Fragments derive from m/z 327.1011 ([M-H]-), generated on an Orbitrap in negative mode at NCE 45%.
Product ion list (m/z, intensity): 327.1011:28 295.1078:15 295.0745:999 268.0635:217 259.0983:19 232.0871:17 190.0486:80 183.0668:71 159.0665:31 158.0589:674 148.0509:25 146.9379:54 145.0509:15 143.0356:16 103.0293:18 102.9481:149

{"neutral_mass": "328.1091", "precursor_ion": "C17H16ClN4O-", "fragments": "295.0745 C16H12ClN4-, 268.0635 C15H11ClN3-, 158.0589 C8H6N4-", "neutral_losses": "CH4O (methanol) to 295.0745", "formula": "C17H17ClN4O", "smiles": "COC(C)(CNc1ncnc2cnccc12)c1cccc(Cl)c1"}
